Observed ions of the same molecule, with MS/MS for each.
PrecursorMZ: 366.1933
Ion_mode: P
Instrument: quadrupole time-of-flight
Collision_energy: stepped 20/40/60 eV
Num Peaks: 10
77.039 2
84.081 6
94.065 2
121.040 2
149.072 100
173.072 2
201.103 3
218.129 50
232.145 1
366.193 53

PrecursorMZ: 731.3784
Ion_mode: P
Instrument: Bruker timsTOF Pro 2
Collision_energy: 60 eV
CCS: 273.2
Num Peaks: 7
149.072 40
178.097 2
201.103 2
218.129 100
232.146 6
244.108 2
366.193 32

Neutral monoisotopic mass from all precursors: 365.1860 from 366.1933 as [M+H]+; 365.1856 from 731.3784 as [2M+H]+.
So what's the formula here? C20H23N5O2
Major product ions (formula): from the [M+H]+ precursor, 218.129 C12H16N3O+, 201.103 C12H13N2O+, 149.072 C8H9N2O+, 84.081 C5H10N+
Which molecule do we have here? 1-[1-(4,5,6,7-tetrahydro-2H-indazole-3-carbonyl)piperidin-4-yl]-2,3-dihydro-1H-1,3-benzodiazol-2-one
Suggested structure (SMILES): C1CCCc2c1n[nH]c2C(=O)N1CCC(n2c(=O)[nH]c3ccccc32)CC1
